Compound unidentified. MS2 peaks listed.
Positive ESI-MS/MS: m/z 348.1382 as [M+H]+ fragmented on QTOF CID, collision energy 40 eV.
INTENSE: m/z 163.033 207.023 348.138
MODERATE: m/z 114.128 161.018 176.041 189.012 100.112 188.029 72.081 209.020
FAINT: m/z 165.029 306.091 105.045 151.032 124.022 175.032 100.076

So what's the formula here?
C17H21N3O3S
Structure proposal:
CC(C)N(C(=O)COC(=O)c1cnc(-c2ccncc2)s1)C(C)C
Compound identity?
[bis(propan-2-yl)carbamoyl]methyl 2-(pyridin-4-yl)-1,3-thiazole-5-carboxylate
